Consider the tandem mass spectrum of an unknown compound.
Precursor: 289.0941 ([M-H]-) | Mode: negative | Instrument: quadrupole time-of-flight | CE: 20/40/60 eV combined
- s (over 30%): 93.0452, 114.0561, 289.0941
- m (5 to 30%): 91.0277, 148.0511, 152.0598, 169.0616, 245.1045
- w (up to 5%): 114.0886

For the [M-H]- case the neutral comes to 289.0941 + 1.0073 = 290.1014 Da.
Formula: C13H14N4O4, -0.4 ppm, RDBE 9 (one of 36 candidates at 10 ppm).
Which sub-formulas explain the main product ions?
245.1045 C12H13N4O2-, loss of carbon dioxide (CO2)
148.0511 C7H6N3O-, loss of C6H7NO3
114.0561 C5H8NO2-, loss of C8H5N3O2
The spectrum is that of 1-(2-{3-oxo-2H,3H-[1,2,4]triazolo[4,3-a]pyridin-2-yl}acetyl)pyrrolidine-3-carboxylic acid, C13H14N4O4, SMILES c1cccn2c(=O)n(CC(=O)N3CCC(C(=O)O)C3)nc12.
